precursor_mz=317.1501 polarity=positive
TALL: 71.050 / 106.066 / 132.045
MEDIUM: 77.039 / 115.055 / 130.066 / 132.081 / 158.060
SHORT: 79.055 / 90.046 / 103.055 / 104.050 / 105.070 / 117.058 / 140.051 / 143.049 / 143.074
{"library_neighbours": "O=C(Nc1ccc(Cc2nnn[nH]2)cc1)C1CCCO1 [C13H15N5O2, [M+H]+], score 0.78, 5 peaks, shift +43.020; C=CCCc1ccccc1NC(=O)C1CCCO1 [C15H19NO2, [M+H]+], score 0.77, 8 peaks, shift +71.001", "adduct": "[M+H]+", "candidate_formulas": "C17H20N2O4 (+1.6 ppm), C15H25O5P (-3.6 ppm), C8H25N6O3PS (-5.8 ppm), C17H21ClN4 (-8.4 ppm), C14H24N2O4S (-9.0 ppm); 46 CHNOPSFCl formulas within 10 ppm", "formula": "C17H20N2O4", "fragments": "158.060 C10H8NO+; 132.045 C8H6NO+; 130.066 C9H8N+; 106.066 C7H8N+; 71.050 C4H7O+", "diagnostic_ions": "77.039 = phenyl", "smiles": "O=C1CC(Cc2ccc(NC(=O)CC3CCCO3)cc2)C(=O)N1", "instrument": "Bruker timsTOF Pro 2", "collision_energy": "60 eV", "ccs": "174.6"}
